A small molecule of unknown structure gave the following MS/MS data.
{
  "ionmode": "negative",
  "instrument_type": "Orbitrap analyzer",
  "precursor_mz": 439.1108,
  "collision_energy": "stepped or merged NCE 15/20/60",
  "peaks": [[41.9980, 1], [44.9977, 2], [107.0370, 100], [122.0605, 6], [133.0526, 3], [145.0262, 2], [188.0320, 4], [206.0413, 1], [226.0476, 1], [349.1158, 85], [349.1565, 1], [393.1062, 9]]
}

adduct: [M+HCOO]-
formula: C19H17F3N2O4
smiles: COc1ccc(N2CC(CNC(=O)c3cccc(C(F)(F)F)c3)OC2=O)cc1
